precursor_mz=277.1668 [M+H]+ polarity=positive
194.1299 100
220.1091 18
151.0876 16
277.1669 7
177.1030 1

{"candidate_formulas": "C14H20N4O2 (+3.3 ppm), C13H25ClN2O2 (-3.4 ppm), C14H28OS2 (+4.9 ppm); 10 CHNOPSFCl formulas within 10 ppm", "formula": "C14H20N4O2", "fragments": "220.1091 C11H14N3O2+; 194.1299 C10H16N3O+; 151.0876 C8H11N2O+", "groups": "methoxy, urea, pyridine, piperazine", "smiles": "C1CN(C(=O)NCC=C)CCN1c1cc(OC)ccn1", "instrument": "Bruker timsTOF Pro 2", "collision_energy": "20 eV", "ccs": "160.2"}
